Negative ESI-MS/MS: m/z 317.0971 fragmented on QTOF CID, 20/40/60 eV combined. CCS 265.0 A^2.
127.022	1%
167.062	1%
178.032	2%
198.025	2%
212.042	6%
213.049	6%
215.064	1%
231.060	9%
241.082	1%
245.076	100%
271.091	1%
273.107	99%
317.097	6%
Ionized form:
[M-H]-
Exact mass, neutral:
318.1038
Composition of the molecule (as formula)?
C16H18N2O3S
Major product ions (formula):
273.107 C15H17N2OS-, 245.076 C13H13N2OS-, 231.060 C12H11N2OS-
Neutral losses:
CO2 (carbon dioxide) to 273.107
Which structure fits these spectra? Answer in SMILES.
COCc1csc(C=Cc2ncc(C(=O)O)c(C(C)C)n2)c1
